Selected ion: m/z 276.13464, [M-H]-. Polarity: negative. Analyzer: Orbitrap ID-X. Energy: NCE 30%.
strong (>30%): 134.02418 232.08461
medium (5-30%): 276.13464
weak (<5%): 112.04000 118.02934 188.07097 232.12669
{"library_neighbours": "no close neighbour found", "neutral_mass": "277.1426", "formula": "C14H19N3O3", "fragments": "232.08461 C12H12N2O3-, 134.02418 C7H4NO2-", "smiles": "NCCOc1ccc(NC(=O)C2CCC(=O)NC2)cc1"}
